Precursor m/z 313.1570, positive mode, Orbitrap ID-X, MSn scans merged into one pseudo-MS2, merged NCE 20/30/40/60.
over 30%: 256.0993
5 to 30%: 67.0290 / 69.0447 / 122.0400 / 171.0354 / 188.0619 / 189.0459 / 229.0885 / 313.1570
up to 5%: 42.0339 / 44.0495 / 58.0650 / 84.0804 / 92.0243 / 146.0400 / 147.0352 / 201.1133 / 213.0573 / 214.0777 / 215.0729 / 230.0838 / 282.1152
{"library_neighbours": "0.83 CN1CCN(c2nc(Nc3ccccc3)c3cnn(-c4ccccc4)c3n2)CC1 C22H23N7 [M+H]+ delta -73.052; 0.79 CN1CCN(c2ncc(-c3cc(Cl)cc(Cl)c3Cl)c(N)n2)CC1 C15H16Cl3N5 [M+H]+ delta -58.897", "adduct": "[M+H]+", "neutral_mass": "312.1499", "candidate_formulas": "C12H22F2N2O5 (+0.1 ppm), C16H17FN6 (-0.5 ppm), C10H25ClN6OS (-0.6 ppm), C12H26Cl2N4O (+4.3 ppm), C15H21F5O (-4.9 ppm); 19 CHNOPSFCl formulas within 5 ppm", "formula": "C16H17FN6", "smiles": "c1cc(F)ccc1-c1nc(N2CCN(C)CC2)nc(N)c1C#N"}
